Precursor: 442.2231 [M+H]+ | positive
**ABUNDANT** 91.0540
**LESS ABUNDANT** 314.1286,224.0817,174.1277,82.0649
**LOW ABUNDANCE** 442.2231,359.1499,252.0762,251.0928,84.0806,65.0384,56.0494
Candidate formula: C26H27N5O2. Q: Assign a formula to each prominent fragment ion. 224.0817 C13H10N3O+; 174.1277 C12H16N+; 91.0540 C7H7+. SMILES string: O=C(Cn1c(=O)n(-c2ccccc2)c2ncccc21)NC1CCN(Cc2ccccc2)CC1. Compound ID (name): N-(1-BENZYLPIPERIDIN-4-YL)-2-{2-OXO-3-PHENYL-1H,2H,3H-IMIDAZO[4,5-B]PYRIDIN-1-YL}ACETAMIDE. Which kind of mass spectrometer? Orbitrap ID-X. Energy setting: NCE 45.
